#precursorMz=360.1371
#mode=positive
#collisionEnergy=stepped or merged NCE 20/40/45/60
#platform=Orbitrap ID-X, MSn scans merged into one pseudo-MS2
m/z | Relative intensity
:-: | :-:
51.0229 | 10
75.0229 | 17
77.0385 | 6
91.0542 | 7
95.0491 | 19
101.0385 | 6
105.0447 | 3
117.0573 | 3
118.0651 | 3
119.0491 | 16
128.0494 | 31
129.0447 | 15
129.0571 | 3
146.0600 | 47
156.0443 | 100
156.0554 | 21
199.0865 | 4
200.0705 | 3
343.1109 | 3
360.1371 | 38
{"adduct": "[M+H]+", "formula": "C18H21N3O3S", "fragments": "156.0443 C10H6NO+; 128.0494 C9H6N+; 95.0491 C6H7O+", "smiles": "O1CCN(C(=O)c2ccc3ccncc3c2)CC12CCS(=N)(=O)CC2"}
